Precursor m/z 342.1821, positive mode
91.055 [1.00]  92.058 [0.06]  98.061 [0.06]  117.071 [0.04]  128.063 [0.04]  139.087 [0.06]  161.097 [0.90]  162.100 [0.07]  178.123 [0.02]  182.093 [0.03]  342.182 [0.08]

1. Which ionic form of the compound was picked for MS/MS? [M+H]+
2. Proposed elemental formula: C19H23N3O3
3. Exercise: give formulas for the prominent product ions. 161.097 C11H13O+; 139.087 C7H11N2O+; 91.055 C7H7+
4. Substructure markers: 91.055 = benzyl/tropylium
5. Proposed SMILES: Cc1noc(C2CC2)c1NC(=O)NC(c1ccccc1)C1CCCO1
6. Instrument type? Bruker timsTOF Pro 2
7. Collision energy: 20/40/60 eV combined
8. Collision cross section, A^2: 178.8
